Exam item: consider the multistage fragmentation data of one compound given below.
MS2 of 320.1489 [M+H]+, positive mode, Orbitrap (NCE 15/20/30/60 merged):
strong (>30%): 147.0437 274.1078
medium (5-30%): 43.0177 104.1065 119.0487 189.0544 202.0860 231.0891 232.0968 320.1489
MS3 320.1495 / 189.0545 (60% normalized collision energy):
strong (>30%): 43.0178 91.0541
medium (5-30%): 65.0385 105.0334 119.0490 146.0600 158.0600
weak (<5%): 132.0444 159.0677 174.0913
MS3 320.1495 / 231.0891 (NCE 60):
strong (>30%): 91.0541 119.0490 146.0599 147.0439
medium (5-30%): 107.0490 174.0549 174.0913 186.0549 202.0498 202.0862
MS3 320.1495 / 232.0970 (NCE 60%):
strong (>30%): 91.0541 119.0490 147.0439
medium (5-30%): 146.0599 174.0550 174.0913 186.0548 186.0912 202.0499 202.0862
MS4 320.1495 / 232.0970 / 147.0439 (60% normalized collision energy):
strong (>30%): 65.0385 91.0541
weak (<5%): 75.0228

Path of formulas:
C17H22NO5+, minus C6H13NO2 gives C11H9O3+
C17H22NO5+, minus C4H9O2 gives C13H13NO3+
C17H22NO5+, minus C4H8O2 gives C13H14NO3+, minus C4H7NO gives C9H7O2+
formula	C17H21NO5
smiles	CCOCCCN1C(=O)C(O)=C(C(C)=O)C1c1ccc(O)cc1
